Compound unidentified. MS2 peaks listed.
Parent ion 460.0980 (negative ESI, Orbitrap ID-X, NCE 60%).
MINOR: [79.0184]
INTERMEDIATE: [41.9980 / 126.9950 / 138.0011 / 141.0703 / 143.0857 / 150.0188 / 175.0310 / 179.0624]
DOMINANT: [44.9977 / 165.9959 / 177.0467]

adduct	[M+HCOO]-
precursor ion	C23H23ClNO5S-
diagnostic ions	41.9980 = cyanate
formula	C22H22ClNO3S
groups	amide, alcohol, benzene ring, furan, thiophene, aryl chloride
smiles	C1CCC(C(=O)NCC(O)(c2ccsc2)c2ccco2)(c2ccc(Cl)cc2)C1
